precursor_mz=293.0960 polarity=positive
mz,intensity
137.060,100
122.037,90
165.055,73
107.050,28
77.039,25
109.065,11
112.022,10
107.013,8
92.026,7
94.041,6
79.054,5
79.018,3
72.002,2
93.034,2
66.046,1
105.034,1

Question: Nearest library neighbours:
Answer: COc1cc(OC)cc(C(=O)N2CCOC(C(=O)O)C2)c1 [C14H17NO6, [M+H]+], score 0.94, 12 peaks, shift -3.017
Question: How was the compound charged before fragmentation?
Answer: [M+H]+
Question: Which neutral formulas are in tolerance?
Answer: C6H18ClFN6O2S (+0.9 ppm), C12H10F2N6O (+1.1 ppm), C14H16N2O3S (+1.9 ppm), C11H20ClF3OS (+4.0 ppm); 46 CHNOPSFCl formulas within 10 ppm
Question: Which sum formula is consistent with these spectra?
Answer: C14H16N2O3S
Question: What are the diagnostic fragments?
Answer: 77.039 = phenyl
Question: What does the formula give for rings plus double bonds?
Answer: 8
Question: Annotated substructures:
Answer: amide; methoxy; benzene ring; thiazole
Question: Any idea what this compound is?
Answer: 3,5-dimethoxy-N-[(4-methyl-1,3-thiazol-2-yl)methyl]benzamide
Question: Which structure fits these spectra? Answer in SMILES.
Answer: COc1cc(OC)cc(C(=O)NCc2nc(C)cs2)c1
Question: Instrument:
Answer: Bruker timsTOF Pro 2
Question: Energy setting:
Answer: 40 eV
Question: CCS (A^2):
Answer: 170.7
